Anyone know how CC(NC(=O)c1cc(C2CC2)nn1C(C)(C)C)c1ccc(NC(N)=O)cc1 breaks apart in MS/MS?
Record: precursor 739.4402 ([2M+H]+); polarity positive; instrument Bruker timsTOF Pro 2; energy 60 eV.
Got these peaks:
120.081 ... 57% C8H10N+; 135.056 ... 7% C7H7N2O+; 146.060 ... 3% C9H8NO+; 152.081 ... 20% C7H10N3O+; 163.087 ... 100% C9H11N2O+; 208.147 ... 4%
